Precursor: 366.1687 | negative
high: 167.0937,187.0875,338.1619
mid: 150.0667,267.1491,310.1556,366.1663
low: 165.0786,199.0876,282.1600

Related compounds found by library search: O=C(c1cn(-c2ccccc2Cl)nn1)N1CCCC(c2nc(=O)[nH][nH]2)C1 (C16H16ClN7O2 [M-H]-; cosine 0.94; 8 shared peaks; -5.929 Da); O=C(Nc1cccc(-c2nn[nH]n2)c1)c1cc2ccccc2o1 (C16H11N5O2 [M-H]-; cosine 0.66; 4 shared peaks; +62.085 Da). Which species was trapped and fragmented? [M-H]-. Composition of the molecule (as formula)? C18H21N7O2. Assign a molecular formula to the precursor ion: C18H20N7O2-. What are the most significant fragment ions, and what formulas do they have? 167.0937 C7H11N4O-; 165.0786 C7H9N4O-; 150.0667 C7H8N3O-. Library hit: 5-{1-[1-(2-ethylphenyl)-1H-1,2,3-triazole-4-carbonyl]piperidin-3-yl}-2,3-dihydro-1H-1,2,4-triazol-3-one. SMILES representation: CCc1ccccc1-n1cc(C(=O)N2CCCC(c3nc(=O)[nH][nH]3)C2)nn1. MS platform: Bruker timsTOF Pro 2. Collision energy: 20 eV. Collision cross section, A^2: 207.2.
